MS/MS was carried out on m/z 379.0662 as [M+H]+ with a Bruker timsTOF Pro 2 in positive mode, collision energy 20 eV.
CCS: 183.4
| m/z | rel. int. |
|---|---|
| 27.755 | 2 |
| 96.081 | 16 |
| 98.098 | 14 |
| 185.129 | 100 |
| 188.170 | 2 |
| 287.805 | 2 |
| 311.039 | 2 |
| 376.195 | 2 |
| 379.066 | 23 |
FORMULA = C15H20Cl2N2O3S
GROUPS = amide, alcohol, tertiary amine, benzene ring, piperidine, aryl chloride
SMILES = NC(=O)CC1(O)CCCN(CCS(=O)c2cc(Cl)ccc2Cl)C1
